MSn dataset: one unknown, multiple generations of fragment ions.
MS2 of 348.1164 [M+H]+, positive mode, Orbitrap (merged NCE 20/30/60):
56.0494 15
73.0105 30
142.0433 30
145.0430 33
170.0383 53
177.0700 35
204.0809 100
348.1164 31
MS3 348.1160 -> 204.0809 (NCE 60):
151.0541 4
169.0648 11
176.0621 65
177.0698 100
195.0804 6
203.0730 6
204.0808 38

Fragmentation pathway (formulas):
C20H18N3OS+ -(C5H8N2OS)-> C15H10N+
- MolecularFormula: C20H17N3OS
- 2D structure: CCC1SC(NN=Cc2c3ccccc3cc3ccccc23)=NC1=O
